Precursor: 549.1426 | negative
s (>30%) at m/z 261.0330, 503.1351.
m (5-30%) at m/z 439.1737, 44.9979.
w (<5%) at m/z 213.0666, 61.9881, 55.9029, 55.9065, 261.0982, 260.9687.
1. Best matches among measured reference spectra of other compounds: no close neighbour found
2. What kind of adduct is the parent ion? [M+HCOO]-
3. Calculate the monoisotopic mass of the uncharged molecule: 504.1443
4. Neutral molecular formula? C24H23F3N4O3S
5. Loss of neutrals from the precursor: CH2O2 (formic acid from the adduct) to 503.1351
6. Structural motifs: amide; sulfone; benzene ring; pyridine; trifluoromethyl
7. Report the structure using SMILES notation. NC(=O)c1cc(-c2ccc(S(=O)(=O)C3CCC(Nc4ccc(C(F)(F)F)cn4)CC3)cc2)ccn1
8. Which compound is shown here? CCR6 inhibitor 1
9. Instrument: Orbitrap ID-X
10. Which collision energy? 20% (normalized)
